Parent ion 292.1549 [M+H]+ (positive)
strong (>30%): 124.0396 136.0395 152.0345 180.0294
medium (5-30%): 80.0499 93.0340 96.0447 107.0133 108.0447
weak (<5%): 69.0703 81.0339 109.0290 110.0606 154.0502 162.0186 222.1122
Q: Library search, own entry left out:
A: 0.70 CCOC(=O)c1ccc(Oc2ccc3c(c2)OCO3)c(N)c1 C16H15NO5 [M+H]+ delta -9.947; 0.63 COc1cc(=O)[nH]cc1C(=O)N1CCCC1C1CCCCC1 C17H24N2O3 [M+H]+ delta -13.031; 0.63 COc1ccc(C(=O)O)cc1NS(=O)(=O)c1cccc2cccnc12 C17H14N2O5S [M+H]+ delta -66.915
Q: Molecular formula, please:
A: C16H21NO4
Q: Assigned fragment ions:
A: 180.0294 C8H6NO4+; 152.0345 C7H6NO3+; 124.0396 C6H6NO2+
Q: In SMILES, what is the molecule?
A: CC(C)Oc1ccc(C(=O)O)cc1NC(=O)C(C)C1CC1
Q: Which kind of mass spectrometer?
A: Bruker timsTOF Pro 2
Q: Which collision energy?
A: 40 eV
Q: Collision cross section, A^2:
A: 248.9
